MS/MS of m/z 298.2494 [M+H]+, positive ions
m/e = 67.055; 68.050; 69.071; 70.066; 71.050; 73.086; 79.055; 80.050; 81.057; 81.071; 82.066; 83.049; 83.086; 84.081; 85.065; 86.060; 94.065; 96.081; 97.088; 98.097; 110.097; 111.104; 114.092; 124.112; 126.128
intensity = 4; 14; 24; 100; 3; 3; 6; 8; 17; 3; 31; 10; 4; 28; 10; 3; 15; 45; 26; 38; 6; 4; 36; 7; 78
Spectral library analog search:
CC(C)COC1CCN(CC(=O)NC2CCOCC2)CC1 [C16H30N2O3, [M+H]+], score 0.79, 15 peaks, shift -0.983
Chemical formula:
C16H31N3O2
Fragment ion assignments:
126.128 C8H16N+, 96.081 C6H10N+, 70.066 C4H8N+
Anyone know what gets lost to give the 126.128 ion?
C8H16N2O2
Motif-indicating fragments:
84.081 = tetrahydropyridinium (piperidine type)
Groups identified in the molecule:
amide, secondary amine, tertiary amine, piperidine
SMILES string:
CCN1CCC(N(C)C(=O)CNCC2CCCO2)C(C)C1
Instrument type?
Bruker timsTOF Pro 2
CE:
60 eV
CCS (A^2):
171.8
